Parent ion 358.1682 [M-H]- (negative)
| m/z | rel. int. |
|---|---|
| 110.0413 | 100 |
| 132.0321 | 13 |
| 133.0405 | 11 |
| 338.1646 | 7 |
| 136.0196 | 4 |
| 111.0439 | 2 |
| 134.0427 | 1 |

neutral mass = 359.1758
candidate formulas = C18H22FN5O2 (-0.8 ppm), C12H30ClN5O3S (-0.9 ppm), C9H24F2N9O2P (-1.1 ppm), C10H27ClFN9S (-7.8 ppm), C12H29N3O7S (+7.9 ppm); 49 CHNOPSFCl formulas within 10 ppm
formula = C18H22FN5O2
fragments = 338.1646 C18H20N5O2-; 133.0405 C7H5N2O-; 110.0413 C6H5FN-
smiles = CN1C(=O)CCC(CNC(=O)Cc2ncccc2F)C1c1cnn(C)c1
instrument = Bruker timsTOF Pro 2
collision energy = 40 eV
ccs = 196.3
